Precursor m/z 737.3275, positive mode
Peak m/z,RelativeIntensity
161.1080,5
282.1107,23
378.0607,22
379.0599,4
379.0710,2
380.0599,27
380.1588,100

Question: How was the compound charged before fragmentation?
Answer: [2M+Na]+
Question: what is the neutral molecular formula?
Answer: C19H23N3O4
Question: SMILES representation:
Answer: Cc1noc(CC2(O)CCCN(C(=O)Cc3ccc4c(c3)CCO4)C2)n1
Question: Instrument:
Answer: Bruker timsTOF Pro 2
Question: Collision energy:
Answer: 60 eV
Question: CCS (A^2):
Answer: 250.0
